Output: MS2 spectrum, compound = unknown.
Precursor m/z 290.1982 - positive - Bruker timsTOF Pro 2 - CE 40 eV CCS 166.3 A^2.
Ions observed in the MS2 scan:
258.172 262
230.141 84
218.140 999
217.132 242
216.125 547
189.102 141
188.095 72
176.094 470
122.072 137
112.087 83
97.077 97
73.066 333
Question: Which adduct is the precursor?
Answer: [M+H]+
Question: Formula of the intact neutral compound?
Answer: C15H23N5O
Question: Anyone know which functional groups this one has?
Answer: methoxy, aniline nitrogen, pyrrolidine
Question: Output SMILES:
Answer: COC(C)Cn1c(-c2cccn2C)nnc1N1CCCC1
